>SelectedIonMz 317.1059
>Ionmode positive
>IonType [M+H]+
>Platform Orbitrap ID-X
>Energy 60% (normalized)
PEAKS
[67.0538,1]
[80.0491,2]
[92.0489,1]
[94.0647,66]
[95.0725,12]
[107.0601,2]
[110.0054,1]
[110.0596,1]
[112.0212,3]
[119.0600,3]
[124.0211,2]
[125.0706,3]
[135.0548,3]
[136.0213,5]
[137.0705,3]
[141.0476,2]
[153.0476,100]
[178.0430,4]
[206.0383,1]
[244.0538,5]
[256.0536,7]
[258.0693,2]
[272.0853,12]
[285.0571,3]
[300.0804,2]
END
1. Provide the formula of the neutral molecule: C15H16N4O2S
2. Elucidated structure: Cc1cc(C)nc(SCC(=O)Nc2oc(C)c(C)c2C#N)n1
3. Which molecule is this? N-(3-cyano-4,5-dimethyl-2-furyl)-2-[(4,6-dimethyl-2-pyrimidinyl)sulfanyl]acetamide
